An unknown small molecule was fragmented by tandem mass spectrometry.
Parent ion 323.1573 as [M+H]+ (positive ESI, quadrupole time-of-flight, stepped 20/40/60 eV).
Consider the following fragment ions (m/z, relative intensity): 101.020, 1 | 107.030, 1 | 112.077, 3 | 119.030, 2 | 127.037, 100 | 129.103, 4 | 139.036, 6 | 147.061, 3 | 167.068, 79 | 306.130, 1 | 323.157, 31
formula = C17H20F2N2O2
rdbe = 8
smiles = CC1CN(C(=O)C2(c3c(F)cccc3F)CCC2)CC1C(N)=O
